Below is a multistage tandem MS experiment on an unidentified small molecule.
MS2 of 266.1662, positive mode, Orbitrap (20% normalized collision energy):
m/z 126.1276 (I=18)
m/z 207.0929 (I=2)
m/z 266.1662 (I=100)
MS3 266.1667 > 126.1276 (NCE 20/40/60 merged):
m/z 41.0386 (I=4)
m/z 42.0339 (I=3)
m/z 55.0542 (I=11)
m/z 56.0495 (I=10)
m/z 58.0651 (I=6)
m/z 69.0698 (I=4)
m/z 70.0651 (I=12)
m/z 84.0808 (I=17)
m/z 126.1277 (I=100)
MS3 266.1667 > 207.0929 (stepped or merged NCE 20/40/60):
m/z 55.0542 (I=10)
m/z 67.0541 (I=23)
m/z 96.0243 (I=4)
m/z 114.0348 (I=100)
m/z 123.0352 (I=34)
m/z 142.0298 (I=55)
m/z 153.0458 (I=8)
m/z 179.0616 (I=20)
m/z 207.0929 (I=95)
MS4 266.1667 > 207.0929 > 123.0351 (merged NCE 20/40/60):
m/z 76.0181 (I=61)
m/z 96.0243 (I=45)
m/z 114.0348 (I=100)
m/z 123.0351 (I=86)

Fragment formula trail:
C14H21FN3O+ -(C6H5FN2O)-> C8H16N+
C14H21FN3O+ -(C3H9N)-> C11H12FN2O+ -(C5H8O)-> C6H4FN2+
Which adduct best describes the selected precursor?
[M+H]+
Empirical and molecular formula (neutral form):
C14H20FN3O
Can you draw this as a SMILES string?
CC(C)N1CCC(NC(=O)c2ccc(F)cn2)CC1
